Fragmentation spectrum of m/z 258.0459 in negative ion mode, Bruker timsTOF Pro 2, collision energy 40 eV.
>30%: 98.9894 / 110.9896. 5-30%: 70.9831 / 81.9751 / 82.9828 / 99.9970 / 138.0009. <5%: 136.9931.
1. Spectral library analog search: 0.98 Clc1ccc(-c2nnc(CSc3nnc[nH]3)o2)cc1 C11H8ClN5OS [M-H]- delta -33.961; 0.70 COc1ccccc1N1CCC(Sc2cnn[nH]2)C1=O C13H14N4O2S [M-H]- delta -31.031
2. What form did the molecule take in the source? [M-H]-
3. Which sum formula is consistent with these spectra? C11H9N5OS
4. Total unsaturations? 10
5. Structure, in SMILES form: c1cccc(-c2nnc(CSc3nnc[nH]3)o2)c1
6. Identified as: 2-phenyl-5-[(4H-1,2,4-triazol-3-ylsulfanyl)methyl]-1,3,4-oxadiazole
